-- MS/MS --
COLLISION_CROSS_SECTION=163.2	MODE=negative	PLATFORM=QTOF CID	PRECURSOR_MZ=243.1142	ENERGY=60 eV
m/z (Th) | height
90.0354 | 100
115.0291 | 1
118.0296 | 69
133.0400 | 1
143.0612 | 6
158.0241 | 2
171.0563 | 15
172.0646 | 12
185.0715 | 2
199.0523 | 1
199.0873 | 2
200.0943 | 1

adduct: [M-H]-
neutral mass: 244.1212
precursor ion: C14H15N2O2-
fragments: 172.0646 C10H8N2O-, 171.0563 C10H7N2O-, 143.0612 C9H7N2-, 118.0296 C7H4NO-
formula: C14H16N2O2
rdbe: 8
groups: methoxy, benzene ring, pyrimidine
smiles: CCCc1cc(=O)[nH]c(-c2cccc(OC)c2)n1
